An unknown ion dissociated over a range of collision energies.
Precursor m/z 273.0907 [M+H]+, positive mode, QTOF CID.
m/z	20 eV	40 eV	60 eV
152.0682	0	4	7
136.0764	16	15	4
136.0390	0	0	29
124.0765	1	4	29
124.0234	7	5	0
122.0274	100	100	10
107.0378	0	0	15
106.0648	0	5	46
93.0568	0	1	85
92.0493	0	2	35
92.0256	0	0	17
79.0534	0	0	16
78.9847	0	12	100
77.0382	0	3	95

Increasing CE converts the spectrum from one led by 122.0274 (C3H8NO2S+) to one led by 78.9847 (CH3O2S+).
FRAGMENTS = 136.0764 C8H10NO+, 136.0390 C7H6NO2+, 124.0765 C7H10NO+, 122.0274 C3H8NO2S+, 107.0378 C6H5NO+, 106.0648 C7H8N+, 92.0493 C6H6N+, 92.0256 C6H4O+
FORMULA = C11H16N2O4S
SMILES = COc1cccc(NC(=O)CN(C)S(C)(=O)=O)c1
